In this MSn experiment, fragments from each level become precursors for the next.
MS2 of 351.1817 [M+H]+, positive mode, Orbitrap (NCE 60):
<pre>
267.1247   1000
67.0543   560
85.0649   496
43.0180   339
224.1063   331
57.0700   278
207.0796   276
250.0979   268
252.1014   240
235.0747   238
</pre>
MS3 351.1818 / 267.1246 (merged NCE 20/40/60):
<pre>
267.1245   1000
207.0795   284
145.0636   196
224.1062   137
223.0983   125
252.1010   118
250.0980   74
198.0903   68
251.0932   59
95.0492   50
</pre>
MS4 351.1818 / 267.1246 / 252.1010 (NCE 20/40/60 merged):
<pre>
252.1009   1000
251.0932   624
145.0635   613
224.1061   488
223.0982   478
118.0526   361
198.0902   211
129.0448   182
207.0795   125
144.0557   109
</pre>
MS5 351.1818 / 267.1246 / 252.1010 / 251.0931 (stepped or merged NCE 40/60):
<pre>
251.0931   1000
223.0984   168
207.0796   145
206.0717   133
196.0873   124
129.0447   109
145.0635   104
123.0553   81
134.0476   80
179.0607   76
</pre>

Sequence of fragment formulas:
C20H23N4O2+, minus C5H8O gives C15H15N4O+, minus CH3 gives C14H12N4O+, minus H gives C14H11N4O+
Q: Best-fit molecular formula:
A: C20H22N4O2
Q: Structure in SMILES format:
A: COc1cccc(Nc2nc(NCC3CCCO3)c3ccccc3n2)c1
